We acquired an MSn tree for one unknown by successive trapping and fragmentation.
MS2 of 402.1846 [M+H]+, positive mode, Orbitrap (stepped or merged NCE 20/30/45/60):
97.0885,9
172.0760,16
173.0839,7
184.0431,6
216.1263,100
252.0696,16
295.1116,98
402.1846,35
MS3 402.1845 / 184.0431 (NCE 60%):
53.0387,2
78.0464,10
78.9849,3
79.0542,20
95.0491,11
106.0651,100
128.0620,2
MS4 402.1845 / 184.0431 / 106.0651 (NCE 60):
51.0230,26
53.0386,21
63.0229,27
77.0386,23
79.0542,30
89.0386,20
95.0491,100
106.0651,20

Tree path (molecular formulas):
C21H28N3O3S+, minus C13H18N2O gives C8H10NO2S+, minus CH2O2S gives C7H8N+
Question: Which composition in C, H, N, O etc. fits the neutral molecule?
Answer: C21H27N3O3S
Question: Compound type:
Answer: Carbonyl compounds
Question: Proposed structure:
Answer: O=C(c1ccc(NS(C)(=O)=O)cc1)C1CCN(CCc2cccc(C)n2)CC1
